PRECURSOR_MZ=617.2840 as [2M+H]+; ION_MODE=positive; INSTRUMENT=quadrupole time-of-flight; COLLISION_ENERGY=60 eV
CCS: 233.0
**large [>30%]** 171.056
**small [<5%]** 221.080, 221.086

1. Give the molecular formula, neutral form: C16H16N6O
2. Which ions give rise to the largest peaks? 171.056 C10H7N2O+
3. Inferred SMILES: Cc1nnc2n1CCN(C(=O)c1ccccc1-n1cccn1)C2
